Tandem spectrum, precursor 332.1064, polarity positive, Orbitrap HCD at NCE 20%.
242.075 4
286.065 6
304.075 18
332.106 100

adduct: [M+H]+
formula: C16H17N3O3S
fragments: 304.075 C14H14N3O3S+, 286.065 C14H12N3O2S+, 242.075 C13H12N3S+
smiles: CCOC(=O)c1cnc(SC)nc1NCC(=O)c1ccccc1
